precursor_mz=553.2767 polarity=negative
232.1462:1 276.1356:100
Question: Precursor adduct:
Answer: [2M-H]-
Question: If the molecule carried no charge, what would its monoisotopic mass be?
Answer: 277.1426
Question: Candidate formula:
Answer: C14H19N3O3
Question: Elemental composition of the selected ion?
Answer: C28H37N6O6-
Question: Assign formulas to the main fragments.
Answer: 276.1356 C14H18N3O3-
Question: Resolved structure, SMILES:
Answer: N1(C(=O)c2nc(C)c(C)nc2C)CC(C)C(C(=O)O)C1
Question: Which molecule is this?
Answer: rac-(3R,4R)-4-methyl-1-(3,5,6-trimethylpyrazine-2-carbonyl)pyrrolidine-3-carboxylic acid
Question: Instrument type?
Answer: Bruker timsTOF Pro 2
Question: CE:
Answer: 20 eV
Question: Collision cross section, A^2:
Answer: 247.8
